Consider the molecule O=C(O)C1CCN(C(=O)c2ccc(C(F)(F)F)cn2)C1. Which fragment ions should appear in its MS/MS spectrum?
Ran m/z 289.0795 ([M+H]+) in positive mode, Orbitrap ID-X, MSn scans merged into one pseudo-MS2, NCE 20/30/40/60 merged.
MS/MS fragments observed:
30-100%: 192.027,164.032 | 5-30%: 289.080,271.069,146.021,126.015,104.013,75.004
